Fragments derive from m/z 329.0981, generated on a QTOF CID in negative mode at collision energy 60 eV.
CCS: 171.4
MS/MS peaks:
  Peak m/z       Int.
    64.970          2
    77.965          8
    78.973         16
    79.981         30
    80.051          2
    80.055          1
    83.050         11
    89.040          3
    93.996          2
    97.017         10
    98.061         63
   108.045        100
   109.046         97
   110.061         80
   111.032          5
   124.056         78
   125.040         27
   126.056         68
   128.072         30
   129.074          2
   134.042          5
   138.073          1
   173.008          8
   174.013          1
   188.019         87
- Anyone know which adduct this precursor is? [M-H]-
- Monoisotopic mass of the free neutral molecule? 330.1050
- Precursor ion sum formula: C14H18FN2O4S-
- Peak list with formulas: 188.019 C7H7FNO2S-, 109.046 C7H6F-, 108.045 C6H6NO-
- Assigned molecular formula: C14H19FN2O4S
- Rings/DBs: 6
- Structure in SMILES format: Cc1ccc(F)cc1S(=O)(=O)NCC1(C(N)=O)CCOCC1
